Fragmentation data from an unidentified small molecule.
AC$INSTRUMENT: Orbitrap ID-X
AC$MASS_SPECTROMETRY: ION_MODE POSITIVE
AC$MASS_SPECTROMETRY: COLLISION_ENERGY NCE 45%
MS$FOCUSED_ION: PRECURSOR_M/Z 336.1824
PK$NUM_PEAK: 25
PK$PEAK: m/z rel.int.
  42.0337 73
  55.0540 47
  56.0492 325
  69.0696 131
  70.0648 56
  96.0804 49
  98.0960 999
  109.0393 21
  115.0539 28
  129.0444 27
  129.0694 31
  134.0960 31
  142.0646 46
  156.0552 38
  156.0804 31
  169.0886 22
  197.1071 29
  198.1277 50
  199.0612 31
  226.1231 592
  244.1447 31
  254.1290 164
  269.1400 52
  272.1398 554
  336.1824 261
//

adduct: [M+H]+
formula: C19H21N5O
groups: benzene ring; piperidine
smiles: CC1CCN(c2nnc(-c3nc(C4CC4)no3)c3ccccc23)CC1
name: 1-(3-CYCLOPROPYL-1,2,4-OXADIAZOL-5-YL)-4-(4-METHYLPIPERIDIN-1-YL)PHTHALAZINE
